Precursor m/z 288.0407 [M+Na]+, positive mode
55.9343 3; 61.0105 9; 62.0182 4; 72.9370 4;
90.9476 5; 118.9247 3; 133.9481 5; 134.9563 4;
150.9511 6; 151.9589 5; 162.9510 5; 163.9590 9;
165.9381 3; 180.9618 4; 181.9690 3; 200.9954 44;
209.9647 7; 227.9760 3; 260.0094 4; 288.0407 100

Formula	C13H12ClNO3
Fragments	260.0094 C11H8ClNNaO3+
Smiles	CCOC(=O)COc1ccc(Cl)c2cccnc12
Instrument	Orbitrap ID-X
Collision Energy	NCE 20/30/60 merged
